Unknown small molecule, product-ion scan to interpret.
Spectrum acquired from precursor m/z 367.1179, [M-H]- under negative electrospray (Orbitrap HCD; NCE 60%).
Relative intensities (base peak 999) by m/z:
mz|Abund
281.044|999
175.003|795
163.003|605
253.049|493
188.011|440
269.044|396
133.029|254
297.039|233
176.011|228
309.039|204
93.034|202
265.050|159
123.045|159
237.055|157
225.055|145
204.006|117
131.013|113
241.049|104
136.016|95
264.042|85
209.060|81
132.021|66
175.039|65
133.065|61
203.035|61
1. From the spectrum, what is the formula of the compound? C21H20O6
2. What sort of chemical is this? Flavones
3. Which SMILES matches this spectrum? COc1ccc(-c2oc3c(CC=C(C)C)c(O)cc(O)c3c(=O)c2O)cc1
4. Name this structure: Icaritin
